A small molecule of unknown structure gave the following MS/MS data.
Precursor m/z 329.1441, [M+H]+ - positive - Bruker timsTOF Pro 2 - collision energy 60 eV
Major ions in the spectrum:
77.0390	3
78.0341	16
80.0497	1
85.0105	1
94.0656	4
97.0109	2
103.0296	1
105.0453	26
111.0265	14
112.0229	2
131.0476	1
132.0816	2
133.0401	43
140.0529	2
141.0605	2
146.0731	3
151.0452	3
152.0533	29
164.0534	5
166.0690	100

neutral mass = 328.1358
formula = C17H20N4OS
groups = amide; nitrile; thiazole
smiles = CCc1nc2c(s1)C(N(C)C(=O)c1cc(C#N)cn1C)CCC2
